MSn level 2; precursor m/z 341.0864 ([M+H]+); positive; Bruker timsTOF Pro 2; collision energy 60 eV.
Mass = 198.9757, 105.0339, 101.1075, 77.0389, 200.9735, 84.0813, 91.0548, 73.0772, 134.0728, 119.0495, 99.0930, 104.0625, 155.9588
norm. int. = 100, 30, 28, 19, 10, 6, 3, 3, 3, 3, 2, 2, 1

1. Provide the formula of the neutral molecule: C15H21BrN2O2
2. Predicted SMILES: COc1ccc(CCC(=O)N2CCCNCC2)cc1Br
